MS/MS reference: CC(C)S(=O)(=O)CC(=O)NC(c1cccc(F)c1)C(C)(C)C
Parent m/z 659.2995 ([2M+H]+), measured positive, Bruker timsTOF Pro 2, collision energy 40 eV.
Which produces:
```
228.1343/7
166.0540/100 C5H12NO3S+
165.1076/71 C11H14F+
164.0375/3 C5H10NO3S+
124.0073/14 C2H6NO3S+
123.0601/52
105.9974/5 C2H4NO2S+
```
CCS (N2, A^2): 240.1
